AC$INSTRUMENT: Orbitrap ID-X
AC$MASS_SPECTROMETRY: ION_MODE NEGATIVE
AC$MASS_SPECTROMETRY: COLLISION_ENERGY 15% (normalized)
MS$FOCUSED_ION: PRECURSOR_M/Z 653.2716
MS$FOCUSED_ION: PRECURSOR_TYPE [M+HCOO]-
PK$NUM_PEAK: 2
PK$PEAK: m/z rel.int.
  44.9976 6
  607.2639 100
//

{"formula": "C33H40N2O9", "class": "Alkaloids and derivatives > Yohimbine alkaloids", "groups": "ester, methoxy, tertiary amine, benzene ring, indole, piperidine", "smiles": "COC(=O)C1C2CC3c4[nH]c5cc(OC)ccc5c4CCN3CC2CC(OC(=O)c2cc(OC)c(OC)c(OC)c2)C1OC", "name": "reserpine"}
